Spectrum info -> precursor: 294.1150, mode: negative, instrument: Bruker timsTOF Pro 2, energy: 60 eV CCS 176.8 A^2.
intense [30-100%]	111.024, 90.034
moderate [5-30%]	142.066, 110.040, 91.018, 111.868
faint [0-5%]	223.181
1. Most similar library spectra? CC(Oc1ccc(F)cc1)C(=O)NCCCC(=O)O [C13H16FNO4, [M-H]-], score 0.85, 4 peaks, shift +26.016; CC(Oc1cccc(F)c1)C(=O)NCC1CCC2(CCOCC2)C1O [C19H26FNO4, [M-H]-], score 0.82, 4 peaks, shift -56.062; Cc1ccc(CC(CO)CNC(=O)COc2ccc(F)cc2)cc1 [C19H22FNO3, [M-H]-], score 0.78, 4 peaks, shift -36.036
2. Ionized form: [M-H]-
3. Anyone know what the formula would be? C15H18FNO4
4. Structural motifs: carboxylic acid; amide; benzene ring; aryl fluoride
5. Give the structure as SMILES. O=C(COc1ccccc1F)NC1CCC(C(=O)O)CC1
